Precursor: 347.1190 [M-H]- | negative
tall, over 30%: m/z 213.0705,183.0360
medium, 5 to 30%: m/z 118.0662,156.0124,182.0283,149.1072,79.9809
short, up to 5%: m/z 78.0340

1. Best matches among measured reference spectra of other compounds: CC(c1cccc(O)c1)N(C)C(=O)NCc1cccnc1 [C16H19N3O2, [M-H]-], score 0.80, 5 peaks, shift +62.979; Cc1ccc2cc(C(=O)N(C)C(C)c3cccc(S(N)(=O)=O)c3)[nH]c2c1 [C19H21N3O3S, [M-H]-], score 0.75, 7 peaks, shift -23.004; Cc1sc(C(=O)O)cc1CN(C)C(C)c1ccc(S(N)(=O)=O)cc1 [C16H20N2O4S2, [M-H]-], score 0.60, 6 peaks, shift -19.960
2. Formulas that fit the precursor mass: C13H21FN4O4S (-1.4 ppm), C16H20N4O3S (+1.9 ppm), C11H18F2N8OS (-8.5 ppm); 87 CHNOPSFCl formulas within 10 ppm
3. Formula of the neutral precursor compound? C16H20N4O3S
4. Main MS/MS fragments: 213.0705 C9H13N2O2S-, 182.0283 C8H8NO2S-, 156.0124 C6H6NO2S-, 149.1072 C9H13N2-, 79.9809 H2NO2S-
5. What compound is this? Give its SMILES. CC(c1ccc(S(N)(=O)=O)cc1)N(C)C(=O)NCc1cccnc1
6. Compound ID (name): 1-methyl-3-[(pyridin-3-yl)methyl]-1-[1-(4-sulfamoylphenyl)ethyl]urea
7. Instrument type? Bruker timsTOF Pro 2
8. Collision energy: 40 eV
9. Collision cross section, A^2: 179.5
